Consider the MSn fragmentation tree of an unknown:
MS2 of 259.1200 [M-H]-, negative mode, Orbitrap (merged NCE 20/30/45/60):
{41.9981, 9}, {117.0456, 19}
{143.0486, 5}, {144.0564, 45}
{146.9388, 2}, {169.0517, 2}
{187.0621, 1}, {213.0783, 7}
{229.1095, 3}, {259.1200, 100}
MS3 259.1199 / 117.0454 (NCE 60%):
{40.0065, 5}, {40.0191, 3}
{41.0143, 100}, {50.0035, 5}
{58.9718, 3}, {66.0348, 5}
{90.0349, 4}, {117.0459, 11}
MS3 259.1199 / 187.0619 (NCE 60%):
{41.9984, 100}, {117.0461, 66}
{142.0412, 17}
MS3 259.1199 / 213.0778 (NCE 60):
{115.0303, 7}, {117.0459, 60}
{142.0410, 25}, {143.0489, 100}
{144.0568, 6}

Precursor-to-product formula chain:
C13H15N4O2-, minus C4H8O gives C9H7N4O-
C13H15N4O2-, minus C2H6O gives C11H9N4O-
{"formula": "C13H16N4O2", "smiles": "CCC(CO)NC(=O)c1ccc2c(N)ncnc2c1"}
